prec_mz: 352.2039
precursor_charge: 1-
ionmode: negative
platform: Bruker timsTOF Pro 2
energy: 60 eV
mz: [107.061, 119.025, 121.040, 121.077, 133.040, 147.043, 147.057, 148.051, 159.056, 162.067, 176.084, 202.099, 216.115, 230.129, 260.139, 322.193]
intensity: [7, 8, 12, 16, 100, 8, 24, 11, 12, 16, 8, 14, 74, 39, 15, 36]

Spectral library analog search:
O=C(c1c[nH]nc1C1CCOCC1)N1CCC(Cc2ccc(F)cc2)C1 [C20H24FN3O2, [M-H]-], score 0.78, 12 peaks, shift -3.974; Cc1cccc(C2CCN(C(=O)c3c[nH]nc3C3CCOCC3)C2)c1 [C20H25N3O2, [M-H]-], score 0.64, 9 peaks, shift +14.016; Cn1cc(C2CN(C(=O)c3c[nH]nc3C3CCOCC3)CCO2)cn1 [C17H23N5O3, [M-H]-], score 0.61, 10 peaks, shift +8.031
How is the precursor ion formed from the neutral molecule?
[M-H]-
Determine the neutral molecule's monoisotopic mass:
353.2103
Anyone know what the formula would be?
C21H27N3O2
Substructure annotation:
amide; benzene ring; piperidine; pyrazole
Deduced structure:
O=C(c1c[nH]nc1C1CCOCC1)N1CCCC(Cc2ccccc2)C1
Title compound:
3-benzyl-1-[3-(oxan-4-yl)-1H-pyrazole-4-carbonyl]piperidine
